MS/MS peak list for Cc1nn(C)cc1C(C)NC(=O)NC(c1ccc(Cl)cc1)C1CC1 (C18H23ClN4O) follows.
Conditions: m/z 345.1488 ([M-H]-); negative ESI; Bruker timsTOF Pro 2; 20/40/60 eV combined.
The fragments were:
180.0590;100, 345.1485;78, 111.0005;44, 206.0392;37, 95.0614;6, 246.0537;6, 215.1301;5, 191.0107;4
Collision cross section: 186.9
